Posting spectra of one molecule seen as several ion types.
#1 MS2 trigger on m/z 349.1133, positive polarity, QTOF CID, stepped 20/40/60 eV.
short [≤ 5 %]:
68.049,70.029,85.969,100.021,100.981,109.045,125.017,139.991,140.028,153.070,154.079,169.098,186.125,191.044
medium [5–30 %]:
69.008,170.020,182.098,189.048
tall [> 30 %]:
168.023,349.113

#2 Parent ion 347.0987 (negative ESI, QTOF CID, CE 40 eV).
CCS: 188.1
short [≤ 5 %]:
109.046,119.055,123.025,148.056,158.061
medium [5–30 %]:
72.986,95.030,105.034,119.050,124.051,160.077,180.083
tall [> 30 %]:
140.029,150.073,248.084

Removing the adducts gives 348.1060 from 349.1133 as [M+H]+, 348.1060 from 347.0987 as [M-H]-.
Q: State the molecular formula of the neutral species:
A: C16H17FN4O2S
Q: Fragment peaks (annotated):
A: from the [M-H]- precursor, 180.083 C10H11FNO-; 160.077 C10H10NO-; 150.073 C9H9FN-; 140.029 C5H6N3S-; 119.050 C8H7O-
Q: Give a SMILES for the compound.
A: O=C(Nc1nnc(C2CC2)s1)N1CCOC(c2ccc(F)cc2)C1
